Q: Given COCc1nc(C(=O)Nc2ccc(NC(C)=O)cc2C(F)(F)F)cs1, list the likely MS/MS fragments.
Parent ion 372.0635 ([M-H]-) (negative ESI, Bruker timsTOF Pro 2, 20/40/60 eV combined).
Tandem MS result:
strong (>30%): 243.0392 372.0636
medium (5-30%): 128.0173 201.0286 302.0609 329.0595
weak (<5%): 120.0060 217.0595 261.0148
